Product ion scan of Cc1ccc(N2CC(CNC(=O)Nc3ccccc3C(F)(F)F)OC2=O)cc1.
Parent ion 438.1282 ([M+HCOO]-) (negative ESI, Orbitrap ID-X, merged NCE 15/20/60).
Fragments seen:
mz:
160.0371; 348.1316; 392.1216; 185.0322; 187.0866; 106.0655; 41.9980; 140.0309; 120.0248
Intensity:
100; 71; 39; 36; 35; 19; 12; 5; 3
